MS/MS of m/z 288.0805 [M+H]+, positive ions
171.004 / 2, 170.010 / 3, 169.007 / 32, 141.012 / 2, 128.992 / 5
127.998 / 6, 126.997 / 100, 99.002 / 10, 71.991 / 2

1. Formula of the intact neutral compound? C14H13N3O2S
2. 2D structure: c1ccc2c(c1)N(C(=O)c1csc(NC(C)=O)n1)CC2
3. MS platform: Bruker timsTOF Pro 2
4. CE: 40 eV
5. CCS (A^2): 160.9
